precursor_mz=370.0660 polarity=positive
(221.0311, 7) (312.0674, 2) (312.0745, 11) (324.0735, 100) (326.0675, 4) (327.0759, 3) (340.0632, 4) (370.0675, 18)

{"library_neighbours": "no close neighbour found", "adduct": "[M+H]+", "neutral_mass": "369.0583", "candidate_formulas": "C18H12FN3O3S (+1.0 ppm), C18H15N3O2S2 (-5.0 ppm), C14H21Cl2NO4S (+5.1 ppm); 148 CHNOPSFCl formulas within 10 ppm", "formula": "C18H12FN3O3S", "smiles": "O=C1CCc2cc(-c3csc(-c4ccc([N+](=O)[O-])cc4)n3)c(F)cc2N1", "instrument": "Bruker timsTOF Pro 2", "collision_energy": "40 eV", "ccs": "188.6"}
